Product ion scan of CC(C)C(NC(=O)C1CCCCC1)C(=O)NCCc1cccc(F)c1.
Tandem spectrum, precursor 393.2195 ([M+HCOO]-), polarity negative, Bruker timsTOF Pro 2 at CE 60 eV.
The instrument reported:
strong (>30%): 109.046 [C7H6F-]
medium (5-30%): 115.087 [C5H11N2O-] 225.162
weak (<5%): 89.041 180.140 [C11H18NO-] 207.148 [C12H19N2O-] 225.157
Ion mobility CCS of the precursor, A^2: 197.7
